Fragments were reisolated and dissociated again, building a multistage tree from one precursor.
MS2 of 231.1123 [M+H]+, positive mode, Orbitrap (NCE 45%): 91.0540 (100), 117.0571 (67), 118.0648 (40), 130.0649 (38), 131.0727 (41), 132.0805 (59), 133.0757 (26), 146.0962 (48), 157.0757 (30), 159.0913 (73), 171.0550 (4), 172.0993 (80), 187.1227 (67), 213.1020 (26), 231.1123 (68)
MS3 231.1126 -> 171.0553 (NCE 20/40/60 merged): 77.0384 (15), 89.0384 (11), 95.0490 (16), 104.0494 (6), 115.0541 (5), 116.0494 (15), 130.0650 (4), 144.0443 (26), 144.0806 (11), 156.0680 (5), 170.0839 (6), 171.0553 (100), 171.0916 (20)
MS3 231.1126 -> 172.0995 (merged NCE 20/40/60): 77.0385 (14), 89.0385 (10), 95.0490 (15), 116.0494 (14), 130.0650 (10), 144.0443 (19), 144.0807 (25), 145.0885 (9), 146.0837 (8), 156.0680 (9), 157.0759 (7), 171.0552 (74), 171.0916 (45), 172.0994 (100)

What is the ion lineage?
C13H15N2O2+ -(C3H8O)-> C10H7N2O+
C13H15N2O2+ -(C2H3O2)-> C11H12N2+
{"formula": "C13H14N2O2", "smiles": "CCc1c(C(=O)O)cnn1-c1ccccc1C"}
